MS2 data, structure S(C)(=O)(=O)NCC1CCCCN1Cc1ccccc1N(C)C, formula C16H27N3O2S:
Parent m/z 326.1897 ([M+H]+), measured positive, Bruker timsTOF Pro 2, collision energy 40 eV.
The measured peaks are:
# S, >30%
134.097 [C9H12N+]
# M, 5-30%
118.066 [C8H8N+]	119.073 [C8H9N+]
# W, <5%
91.055 [C7H7+]
Collision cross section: 169.9
